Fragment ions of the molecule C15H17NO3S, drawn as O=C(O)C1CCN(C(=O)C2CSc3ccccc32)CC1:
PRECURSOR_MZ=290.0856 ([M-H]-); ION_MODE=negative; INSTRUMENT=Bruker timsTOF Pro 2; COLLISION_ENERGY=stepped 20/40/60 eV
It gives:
128.071 100 C6H10NO2-
133.012 6 C8H5S-
135.027 34 C8H7S-
290.085 13 C15H16NO3S-
CCS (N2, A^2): 175.0
